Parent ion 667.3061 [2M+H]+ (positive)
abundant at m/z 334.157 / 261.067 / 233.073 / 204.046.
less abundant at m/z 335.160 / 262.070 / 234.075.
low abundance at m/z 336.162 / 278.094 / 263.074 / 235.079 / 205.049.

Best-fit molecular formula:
C17H20FN3O3
Precursor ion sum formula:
C34H41F2N6O6+
How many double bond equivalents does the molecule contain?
9
Detected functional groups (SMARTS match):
amide, benzene ring, pyridine, aryl fluoride
Please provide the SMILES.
Cc1cc(F)cc2c(=O)c(C(=O)NCC(=O)NC(C)(C)C)c[nH]c12
Which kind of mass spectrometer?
Bruker timsTOF Pro 2
Collision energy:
stepped 20/40/60 eV
CCS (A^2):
246.6
